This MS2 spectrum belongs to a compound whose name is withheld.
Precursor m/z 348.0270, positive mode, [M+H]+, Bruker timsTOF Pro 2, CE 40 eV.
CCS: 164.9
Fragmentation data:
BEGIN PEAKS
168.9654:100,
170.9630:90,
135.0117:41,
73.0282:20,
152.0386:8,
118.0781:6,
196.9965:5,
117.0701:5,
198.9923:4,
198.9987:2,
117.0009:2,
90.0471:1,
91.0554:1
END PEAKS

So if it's [M+H]+, the molecule itself is 348.0270 - 1.0073 = 347.0197 Da.
The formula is C13H18BrNO3S (+1.9 ppm, RDBE 5).
Top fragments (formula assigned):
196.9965 C9H10Br+, loss of C4H9NO3S
152.0386 C4H10NO3S+, loss of C9H9Br
135.0117 C4H7O3S+, loss of C9H12BrN
118.0781 C9H10+, loss of C4H9BrNO3S
117.0701 C9H9+, loss of C4H10BrNO3S
Which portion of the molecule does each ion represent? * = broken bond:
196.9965 *C(C)(C)c1ccccc1Br
152.0386 *NC(=O)CCS(C)(=O)=O
135.0117 *C(=O)CCS(C)(=O)=O
118.0781 *c1ccccc1C(*)(C)C
Note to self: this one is CC(C)(NC(=O)CCS(C)(=O)=O)c1ccccc1Br, C13H18BrNO3S.
